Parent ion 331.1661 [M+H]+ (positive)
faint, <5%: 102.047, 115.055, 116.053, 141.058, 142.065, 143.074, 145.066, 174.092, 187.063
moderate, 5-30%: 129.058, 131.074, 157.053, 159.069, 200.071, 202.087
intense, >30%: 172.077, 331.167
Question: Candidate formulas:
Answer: C11H22N8O2S (+0.5 ppm), C18H22N2O4 (+2.6 ppm), C11H27N2O7P (+9.8 ppm); 48 CHNOPSFCl formulas within 10 ppm
Question: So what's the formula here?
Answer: C18H22N2O4
Question: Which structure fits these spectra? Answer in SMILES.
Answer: CCN(CCC(=O)OC)C(=O)c1cc2cc(OC)ccc2nc1C
Question: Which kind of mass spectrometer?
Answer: Bruker timsTOF Pro 2
Question: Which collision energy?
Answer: stepped 20/40/60 eV
Question: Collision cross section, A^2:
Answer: 178.9
